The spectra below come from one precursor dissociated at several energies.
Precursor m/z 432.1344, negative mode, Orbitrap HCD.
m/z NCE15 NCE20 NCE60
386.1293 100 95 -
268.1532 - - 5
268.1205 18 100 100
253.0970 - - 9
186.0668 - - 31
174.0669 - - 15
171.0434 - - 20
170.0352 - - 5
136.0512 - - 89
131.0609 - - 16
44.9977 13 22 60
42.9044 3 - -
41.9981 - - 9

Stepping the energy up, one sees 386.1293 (C18H20N5O3S-) lose its lead to 268.1205 (C14H14N5O-).
The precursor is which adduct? [M+HCOO]-. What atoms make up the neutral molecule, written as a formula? C18H21N5O3S. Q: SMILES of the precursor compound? Cc1nn(C2CCS(=O)(=O)C2)c(C)c1NC(=O)c1ccc2c(c1)ncn2C.
